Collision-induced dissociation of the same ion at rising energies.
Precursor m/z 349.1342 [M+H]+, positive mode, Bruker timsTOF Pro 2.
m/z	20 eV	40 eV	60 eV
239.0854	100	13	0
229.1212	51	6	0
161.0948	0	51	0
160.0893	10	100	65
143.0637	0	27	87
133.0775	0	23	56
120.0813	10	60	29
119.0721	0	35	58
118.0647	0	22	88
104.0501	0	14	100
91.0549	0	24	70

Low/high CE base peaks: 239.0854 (C11H15N2O2S+) / 104.0501 (C7H6N+).
Q: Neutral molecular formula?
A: C16H20N4O3S
Q: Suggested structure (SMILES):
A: Cc1c(NCc2noc(C3CC3)n2)cccc1S(=O)(=O)NC1CC1
Q: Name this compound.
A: N-cyclopropyl-3-{[(5-cyclopropyl-1,2,4-oxadiazol-3-yl)methyl]amino}-2-methylbenzene-1-sulfonamide
